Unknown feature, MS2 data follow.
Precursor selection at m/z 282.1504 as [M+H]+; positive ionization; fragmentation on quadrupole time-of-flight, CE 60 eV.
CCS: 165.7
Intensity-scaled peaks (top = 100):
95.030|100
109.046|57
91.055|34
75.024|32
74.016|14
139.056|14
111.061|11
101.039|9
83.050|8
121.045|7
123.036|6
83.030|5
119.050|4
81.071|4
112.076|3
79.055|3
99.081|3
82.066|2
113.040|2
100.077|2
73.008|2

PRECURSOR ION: C15H21FNO3+
DIAGNOSTIC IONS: 109.046 = fluorobenzyl
FORMULA: C15H20FNO3
GROUPS: amide, benzene ring, aryl fluoride
SMILES: CC(Oc1cccc(F)c1)C(=O)NC(C)C1CCOC1
